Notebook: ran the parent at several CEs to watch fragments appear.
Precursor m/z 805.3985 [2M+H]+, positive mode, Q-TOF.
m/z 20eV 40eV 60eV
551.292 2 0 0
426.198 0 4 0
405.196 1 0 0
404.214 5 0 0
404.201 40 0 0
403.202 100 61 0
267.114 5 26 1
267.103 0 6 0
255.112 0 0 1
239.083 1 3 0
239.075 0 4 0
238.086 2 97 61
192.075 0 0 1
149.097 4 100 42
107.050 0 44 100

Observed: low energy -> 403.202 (C25H27N2O3+) base peak; high energy -> 107.050 (C7H7O+) base peak.
{"fragments": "403.202 C25H27N2O3+; 267.114 C16H15N2O2+; 238.086 C15H12NO2+; 149.097 C10H13O+; 107.050 C7H7O+", "formula": "C25H26N2O3", "smiles": "Cc1ccc(C(=O)NCc2ccc(OC(C)C)cc2)cc1NC(=O)c1ccccc1"}
